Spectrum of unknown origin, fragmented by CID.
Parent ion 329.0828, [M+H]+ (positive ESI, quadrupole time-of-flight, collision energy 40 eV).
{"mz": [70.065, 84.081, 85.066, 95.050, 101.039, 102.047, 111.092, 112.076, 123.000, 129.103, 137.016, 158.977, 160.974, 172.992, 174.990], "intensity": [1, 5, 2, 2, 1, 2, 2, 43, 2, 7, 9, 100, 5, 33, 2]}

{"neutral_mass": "328.0745", "precursor_ion": "C15H19Cl2N2O2+", "fragments": "172.992 C8H7Cl2+, 158.977 C7H5Cl2+, 137.016 C8H6Cl+, 129.103 C6H13N2O+, 112.076 C6H10NO+", "diagnostic_ions": "84.081 = tetrahydropyridinium (piperidine type)", "formula": "C15H18Cl2N2O2", "rdbe": "7", "groups": "amide; lactam; benzene ring; aryl chloride", "smiles": "c1cc(Cl)cc(Cl)c1CCC(=O)NC1CCC(=O)NC1C"}
